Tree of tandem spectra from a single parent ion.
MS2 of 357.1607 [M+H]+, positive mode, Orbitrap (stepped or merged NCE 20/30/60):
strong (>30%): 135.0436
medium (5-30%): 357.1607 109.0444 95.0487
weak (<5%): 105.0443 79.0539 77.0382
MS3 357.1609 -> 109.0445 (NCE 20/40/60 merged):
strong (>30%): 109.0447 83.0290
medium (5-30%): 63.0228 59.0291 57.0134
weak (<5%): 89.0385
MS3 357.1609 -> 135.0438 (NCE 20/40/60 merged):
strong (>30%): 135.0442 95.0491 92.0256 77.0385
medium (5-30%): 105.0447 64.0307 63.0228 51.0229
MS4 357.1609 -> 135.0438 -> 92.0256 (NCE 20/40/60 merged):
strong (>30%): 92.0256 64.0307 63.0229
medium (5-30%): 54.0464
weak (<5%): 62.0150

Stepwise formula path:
C20H22FN2O3+ -(C13H16N2O3)-> C7H6F+
C20H22FN2O3+ -(C12H15FN2O)-> C8H7O2+ -(C2H3O)-> C6H4O+
Question: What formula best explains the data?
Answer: C20H21FN2O3
Question: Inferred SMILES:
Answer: c1cccc(OC)c1C(=O)NCC1CC(=O)N(Cc2ccc(F)cc2)C1
